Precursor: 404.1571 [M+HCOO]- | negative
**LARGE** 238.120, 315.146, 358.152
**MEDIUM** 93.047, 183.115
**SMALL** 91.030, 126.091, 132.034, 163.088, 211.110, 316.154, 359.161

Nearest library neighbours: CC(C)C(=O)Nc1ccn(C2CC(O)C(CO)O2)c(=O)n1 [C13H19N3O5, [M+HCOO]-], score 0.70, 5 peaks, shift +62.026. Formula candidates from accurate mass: C15H29ClF2NO2P (-1.0 ppm), C17H21N5O4 (-1.3 ppm), C14H22FN5O5 (-4.5 ppm), C13H28F2N3O2PS (-5.3 ppm), C12H21N7O6 (+9.9 ppm); 59 CHNOPSFCl formulas within 10 ppm. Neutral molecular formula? C17H21N5O4. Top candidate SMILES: CNC(=O)C12CCOCC1CN(C(=O)Cn1nc3ccccn3c1=O)C2. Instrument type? Bruker timsTOF Pro 2. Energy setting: stepped 20/40/60 eV. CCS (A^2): 195.4.
